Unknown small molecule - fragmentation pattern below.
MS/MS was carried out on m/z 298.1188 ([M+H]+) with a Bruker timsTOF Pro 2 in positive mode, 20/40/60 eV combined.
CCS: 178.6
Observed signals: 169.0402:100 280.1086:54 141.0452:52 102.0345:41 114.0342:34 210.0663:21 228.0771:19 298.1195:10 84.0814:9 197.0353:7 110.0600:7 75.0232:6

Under [M+H]+, neutral M equals 298.1188 - 1.0073 = 297.1115 Da.
Of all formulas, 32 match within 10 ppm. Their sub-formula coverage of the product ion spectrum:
C16H15N3O3 +0.6 ppm, 100%
C10H16N7O2P +4.1 ppm, 72%
C9H12FN9O2 +5.8 ppm, 85%
C12H11N9O +9.7 ppm, 77%
On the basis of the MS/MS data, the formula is C16H15N3O3 (+0.6 ppm; 11 rings and double bonds).
Taking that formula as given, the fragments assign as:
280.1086 C16H14N3O2+, loss of water (H2O)
228.0771 C12H10N3O2+, loss of C4H6O
210.0663 C12H8N3O+, loss of C4H8O2
197.0353 C11H5N2O2+, loss of C5H11NO
169.0402 C10H5N2O+, loss of C6H11NO2
141.0452 C9H5N2+, loss of C7H11NO3
114.0342 C8H4N+, loss of C8H12N2O3
102.0345 C7H4N+, loss of C9H12N2O3
84.0814 C5H10N+, loss of C11H6N2O3
Parts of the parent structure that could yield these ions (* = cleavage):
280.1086 *C1CC(N(C)C(=O)c2cc(-c3cccc(C#N)c3)no2)C1
228.0771 *N(C)C(=O)c1cc(-c2cccc(C#N)c2)no1
197.0353 *C(=O)c1cc(-c2cccc(C#N)c2)no1
169.0402 *c1cc(-c2cccc(C#N)c2)no1
Which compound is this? 3-(3-cyanophenyl)-N-(3-hydroxycyclobutyl)-N-methyl-1,2-oxazole-5-carboxamide, C16H15N3O3, SMILES CN(C(=O)c1cc(-c2cccc(C#N)c2)no1)C1CC(O)C1.
